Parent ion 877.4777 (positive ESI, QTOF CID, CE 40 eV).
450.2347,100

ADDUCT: [2M+Na]+
NEUTRAL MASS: 427.2447
FORMULA: C22H32F3N3O2
PRECURSOR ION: C44H64F6N6NaO4+
RDBE: 7
